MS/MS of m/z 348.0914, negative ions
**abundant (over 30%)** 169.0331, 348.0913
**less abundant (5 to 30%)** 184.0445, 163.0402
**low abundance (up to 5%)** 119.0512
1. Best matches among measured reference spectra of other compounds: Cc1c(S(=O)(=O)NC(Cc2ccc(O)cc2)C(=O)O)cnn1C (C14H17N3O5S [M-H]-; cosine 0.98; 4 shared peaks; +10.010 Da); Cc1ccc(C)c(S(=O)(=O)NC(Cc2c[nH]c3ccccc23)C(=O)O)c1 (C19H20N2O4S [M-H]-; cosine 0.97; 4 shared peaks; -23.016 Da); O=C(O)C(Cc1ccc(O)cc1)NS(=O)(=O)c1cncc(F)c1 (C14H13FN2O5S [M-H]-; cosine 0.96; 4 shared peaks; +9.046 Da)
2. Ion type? [M-H]-
3. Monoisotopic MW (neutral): 349.0984
4. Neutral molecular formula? C17H19NO5S
5. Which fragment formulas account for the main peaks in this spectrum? 184.0445 C8H10NO2S-; 169.0331 C8H9O2S-; 163.0402 C9H7O3-
6. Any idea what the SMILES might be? C(C)c1ccccc1S(=O)(=O)NC(Cc1ccc(O)cc1)C(=O)O
7. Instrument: Bruker timsTOF Pro 2
8. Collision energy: 20 eV
9. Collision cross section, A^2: 180.7
